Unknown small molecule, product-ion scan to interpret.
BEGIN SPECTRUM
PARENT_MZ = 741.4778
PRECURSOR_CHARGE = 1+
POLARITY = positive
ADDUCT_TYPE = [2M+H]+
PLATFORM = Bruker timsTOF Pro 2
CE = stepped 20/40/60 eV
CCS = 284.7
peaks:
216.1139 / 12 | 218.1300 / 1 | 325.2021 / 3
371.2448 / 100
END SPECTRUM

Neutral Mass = 370.2369
Precursor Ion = C42H61N8O4+
Fragments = 371.2448 C21H31N4O2+, 216.1139 C12H14N3O+
Formula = C21H30N4O2
Rdbe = 9
Groups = amide, pyridine, pyrrolidine, pyrazole
Smiles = CCOC1CC2(CCN(C(=O)c3cnc4c(c3)c(C(C)(C)C)nn4C)C2)C1
